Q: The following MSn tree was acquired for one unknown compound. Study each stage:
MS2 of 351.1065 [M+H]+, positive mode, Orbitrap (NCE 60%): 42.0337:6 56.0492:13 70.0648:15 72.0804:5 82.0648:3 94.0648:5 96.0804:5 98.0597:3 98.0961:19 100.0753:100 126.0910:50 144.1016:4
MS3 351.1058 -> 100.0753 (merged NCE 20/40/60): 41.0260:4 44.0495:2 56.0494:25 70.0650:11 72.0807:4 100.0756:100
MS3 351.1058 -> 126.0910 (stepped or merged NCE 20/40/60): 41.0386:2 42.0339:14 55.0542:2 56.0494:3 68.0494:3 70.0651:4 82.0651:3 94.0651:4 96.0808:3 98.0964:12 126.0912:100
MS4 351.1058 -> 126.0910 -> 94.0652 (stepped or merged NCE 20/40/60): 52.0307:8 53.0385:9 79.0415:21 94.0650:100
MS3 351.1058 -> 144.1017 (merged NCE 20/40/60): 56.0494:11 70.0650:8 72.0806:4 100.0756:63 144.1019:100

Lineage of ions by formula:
C11H20N4O7P+ -(C6H10N3O6P)-> C5H10NO+
C11H20N4O7P+ -(C4H8N3O6P)-> C7H12NO+ -(CH4O)-> C6H8N+
C11H20N4O7P+ -(C4H6N3O5P)-> C7H14NO2+
1. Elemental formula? C11H19N4O7P
2. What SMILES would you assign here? Cc1ncc([N+](=O)[O-])n1CC(CN1CCOCC1)OP(=O)(O)O
3. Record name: Dextrorotation nimorazole phosphate ester
